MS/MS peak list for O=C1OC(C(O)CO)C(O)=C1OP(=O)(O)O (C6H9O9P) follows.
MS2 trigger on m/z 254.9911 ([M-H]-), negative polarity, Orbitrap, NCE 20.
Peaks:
m/z	rel. int.	annotation
254.9901	100	C6H8O9P-
78.9586	64	O3P-
236.9796	59	C6H6O8P-
157.0137	28	C6H5O5-
96.9691	22	H2O4P-
192.9901	12	C5H6O6P-
139.0032	8	C6H3O4-
194.9694	5	C4H4O7P-
127.0031	3	C5H3O4-
175.0246	2	C6H7O6-
176.9592	2	C4H2O6P-
